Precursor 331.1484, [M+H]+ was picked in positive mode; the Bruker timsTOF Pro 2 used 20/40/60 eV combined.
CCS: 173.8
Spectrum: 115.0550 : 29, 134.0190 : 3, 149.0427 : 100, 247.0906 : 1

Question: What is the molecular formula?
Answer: C18H22N2O2S
Question: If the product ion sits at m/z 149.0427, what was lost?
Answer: C9H14N2O2
Question: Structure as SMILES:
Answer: c12ccccc1C(C(=O)N(CCC#N)C1CCOCC1)SCC2
Question: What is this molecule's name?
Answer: N-(2-cyanoethyl)-N-(oxan-4-yl)-3,4-dihydro-1H-2-benzothiopyran-1-carboxamide
